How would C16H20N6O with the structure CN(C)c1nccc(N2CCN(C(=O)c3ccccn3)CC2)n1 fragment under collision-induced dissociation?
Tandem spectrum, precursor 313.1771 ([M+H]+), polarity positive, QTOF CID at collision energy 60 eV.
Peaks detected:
78.034 100 C5H4N+
81.045 5 C4H5N2+
93.045 14 C5H5N2+
95.060 8 C5H7N2+
97.076 4 C5H9N2+
105.045 33 C6H5N2+
106.029 5 C6H4NO+
122.072 13 C6H8N3+
151.098 4 C7H11N4+
163.099 4 C8H11N4+
165.114 24 C8H13N4+
